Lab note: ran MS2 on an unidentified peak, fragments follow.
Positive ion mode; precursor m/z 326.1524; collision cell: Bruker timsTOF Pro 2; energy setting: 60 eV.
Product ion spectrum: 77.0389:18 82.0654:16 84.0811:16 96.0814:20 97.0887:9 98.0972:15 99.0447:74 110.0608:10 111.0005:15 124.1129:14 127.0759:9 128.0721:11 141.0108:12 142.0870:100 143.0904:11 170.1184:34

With [M+H]+ as the ion type, we get M = 326.1524 - 1.0073 = 325.1451.
formula_candidates=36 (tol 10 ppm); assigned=C17H24ClNO3; error=+2.0 ppm; rdbe=6
Going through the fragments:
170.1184 C9H16NO2+, loss of C8H9ClO
142.0870 C7H12NO2+, loss of C10H13ClO
111.0005 C6H4Cl+, loss of C11H21NO3
99.0447 C5H7O2+, loss of C12H18ClNO
98.0972 C6H12N+, loss of C11H13ClO3
96.0814 C6H10N+, loss of C11H15ClO3
84.0811 C5H10N+, loss of C12H15ClO3; tetrahydropyridinium (piperidine type)
82.0654 C5H8N+, loss of C12H17ClO3
77.0389 C6H5+, loss of C11H20ClNO3; phenyl
Assign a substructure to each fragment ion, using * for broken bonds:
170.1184 *CN1CCCC(C(=O)OCC)C1
111.0005 *c1ccccc1Cl
98.0972 *CN1CCCC(*)C1
96.0814 *CN1CCCC(*)C1
Pretty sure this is CCOC(=O)C1CCCN(CCCOc2ccccc2Cl)C1 - formula checks out as C17H24ClNO3.
